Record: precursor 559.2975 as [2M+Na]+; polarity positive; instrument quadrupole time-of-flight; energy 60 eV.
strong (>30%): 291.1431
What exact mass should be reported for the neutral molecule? 268.1535
Neutral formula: C12H20N4O3
What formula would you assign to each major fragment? 291.1431 C12H20N4NaO3+
